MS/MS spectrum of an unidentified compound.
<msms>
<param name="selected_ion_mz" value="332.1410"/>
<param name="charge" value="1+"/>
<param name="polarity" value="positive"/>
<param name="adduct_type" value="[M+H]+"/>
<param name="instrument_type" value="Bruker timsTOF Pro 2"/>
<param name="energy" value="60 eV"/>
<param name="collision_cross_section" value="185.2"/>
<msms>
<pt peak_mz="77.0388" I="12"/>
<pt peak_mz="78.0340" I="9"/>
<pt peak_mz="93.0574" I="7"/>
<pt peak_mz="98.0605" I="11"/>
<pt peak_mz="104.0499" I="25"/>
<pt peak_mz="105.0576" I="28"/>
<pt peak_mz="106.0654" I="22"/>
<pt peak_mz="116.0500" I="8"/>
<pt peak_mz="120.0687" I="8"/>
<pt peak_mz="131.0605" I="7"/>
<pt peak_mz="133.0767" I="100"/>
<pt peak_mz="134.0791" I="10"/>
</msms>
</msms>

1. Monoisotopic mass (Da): 331.1332
2. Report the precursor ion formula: C17H19FN3O3+
3. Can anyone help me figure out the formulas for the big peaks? 131.0605 C8H7N2+, 120.0687 C7H8N2+, 116.0500 C8H6N+, 106.0654 C7H8N+, 105.0576 C7H7N+, 104.0499 C7H6N+, 93.0574 C6H7N+, 77.0388 C6H5+
4. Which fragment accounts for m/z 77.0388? C6H5+
5. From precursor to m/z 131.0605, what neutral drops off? C9H12FNO3
6. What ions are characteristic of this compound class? 77.0388 = phenyl
7. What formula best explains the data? C17H18FN3O3
8. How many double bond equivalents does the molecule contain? 10
9. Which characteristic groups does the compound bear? amide, methoxy, aniline nitrogen, benzene ring, aryl fluoride
10. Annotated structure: COCC(=O)Nc1cccc(NCC(=O)Nc2cccc(F)c2)c1
11. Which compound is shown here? N-(3-fluorophenyl)-2-{[3-(2-methoxyacetamido)phenyl]amino}acetamide
